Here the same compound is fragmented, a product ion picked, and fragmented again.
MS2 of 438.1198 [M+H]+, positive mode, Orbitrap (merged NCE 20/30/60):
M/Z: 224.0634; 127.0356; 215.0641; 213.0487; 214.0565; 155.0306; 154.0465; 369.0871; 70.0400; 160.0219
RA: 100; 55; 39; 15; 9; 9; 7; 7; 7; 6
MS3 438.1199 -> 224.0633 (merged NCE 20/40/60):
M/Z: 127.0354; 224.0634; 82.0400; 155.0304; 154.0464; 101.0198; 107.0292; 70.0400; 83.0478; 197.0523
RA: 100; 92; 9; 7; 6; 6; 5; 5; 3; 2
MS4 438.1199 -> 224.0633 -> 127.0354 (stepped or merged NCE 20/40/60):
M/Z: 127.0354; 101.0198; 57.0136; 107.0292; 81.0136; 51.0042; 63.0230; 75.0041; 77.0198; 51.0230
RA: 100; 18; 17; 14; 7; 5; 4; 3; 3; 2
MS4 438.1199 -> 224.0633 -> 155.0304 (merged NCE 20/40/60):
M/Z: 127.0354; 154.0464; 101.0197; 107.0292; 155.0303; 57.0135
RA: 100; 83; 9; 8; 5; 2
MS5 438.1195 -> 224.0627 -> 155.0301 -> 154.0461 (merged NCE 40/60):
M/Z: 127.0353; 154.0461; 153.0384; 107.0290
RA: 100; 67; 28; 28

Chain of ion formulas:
C22H18F2N5OS+ -(C12H10N2S)-> C10H8F2N3O+ -(C3H3N3O)-> C7H5F2+
C22H18F2N5OS+ -(C12H10N2S)-> C10H8F2N3O+ -(C2H3N3)-> C8H5F2O+
What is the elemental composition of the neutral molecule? C22H17F2N5OS
Give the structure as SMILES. CC(c1nc(-c2ccc(C#N)cc2)cs1)C(O)(Cn1cncn1)c1cc(F)ccc1F
State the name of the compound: Isavuconazole
